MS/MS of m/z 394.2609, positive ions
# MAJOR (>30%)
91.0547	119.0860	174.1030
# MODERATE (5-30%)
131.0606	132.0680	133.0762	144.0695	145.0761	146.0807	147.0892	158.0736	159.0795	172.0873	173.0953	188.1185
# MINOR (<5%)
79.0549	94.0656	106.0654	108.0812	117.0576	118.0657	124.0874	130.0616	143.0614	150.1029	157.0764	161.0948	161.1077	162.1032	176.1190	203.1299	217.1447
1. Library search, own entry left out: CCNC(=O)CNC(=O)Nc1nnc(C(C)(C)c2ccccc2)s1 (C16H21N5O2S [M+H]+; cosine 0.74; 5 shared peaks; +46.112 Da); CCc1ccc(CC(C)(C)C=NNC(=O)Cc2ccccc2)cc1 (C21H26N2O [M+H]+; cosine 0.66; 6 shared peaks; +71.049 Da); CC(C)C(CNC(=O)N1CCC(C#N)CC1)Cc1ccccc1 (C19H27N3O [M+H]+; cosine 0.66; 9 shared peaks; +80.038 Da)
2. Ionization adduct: [M+H]+
3. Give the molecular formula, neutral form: C23H31N5O
4. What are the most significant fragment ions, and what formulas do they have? 174.1030 C10H12N3+; 119.0860 C9H11+; 91.0547 C7H7+
5. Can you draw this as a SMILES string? CN1CC(c2ccnc(N(C)C)n2)C2(C1)CN(C(=O)C(C)(C)c1ccccc1)C2
6. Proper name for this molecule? 1-{8-[2-(dimethylamino)pyrimidin-4-yl]-6-methyl-2,6-diazaspiro[3.4]octan-2-yl}-2-methyl-2-phenylpropan-1-one
7. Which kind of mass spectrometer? Bruker timsTOF Pro 2
8. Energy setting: 60 eV
9. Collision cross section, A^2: 199.8
